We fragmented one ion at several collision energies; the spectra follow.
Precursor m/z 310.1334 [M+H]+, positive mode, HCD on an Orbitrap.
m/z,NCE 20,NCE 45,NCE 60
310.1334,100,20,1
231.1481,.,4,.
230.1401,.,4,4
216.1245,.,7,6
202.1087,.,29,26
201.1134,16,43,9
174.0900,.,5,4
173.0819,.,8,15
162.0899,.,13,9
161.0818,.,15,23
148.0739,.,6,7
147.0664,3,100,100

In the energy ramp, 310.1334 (C13H20N5O2S+) starts as the base peak and 147.0664 (C7H7N4+) ends as it.
{"formula": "C13H19N5O2S", "smiles": "CN(C1CCN(c2ncnc3[nH]ccc23)CC1)S(C)(=O)=O"}
